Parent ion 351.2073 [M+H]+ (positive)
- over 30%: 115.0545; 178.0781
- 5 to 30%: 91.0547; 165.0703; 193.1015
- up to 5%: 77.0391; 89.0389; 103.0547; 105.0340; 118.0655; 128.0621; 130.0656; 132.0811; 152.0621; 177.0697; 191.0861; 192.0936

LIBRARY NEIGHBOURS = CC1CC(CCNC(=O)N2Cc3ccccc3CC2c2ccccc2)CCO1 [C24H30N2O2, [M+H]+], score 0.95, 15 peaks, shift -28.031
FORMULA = C22H26N2O2
NAME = N-[2-(oxolan-3-yl)ethyl]-3-phenyl-1,2,3,4-tetrahydroisoquinoline-2-carboxamide
SMILES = O=C(NCCC1CCOC1)N1Cc2ccccc2CC1c1ccccc1
INSTRUMENT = Bruker timsTOF Pro 2
COLLISION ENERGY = 60 eV
CCS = 183.3
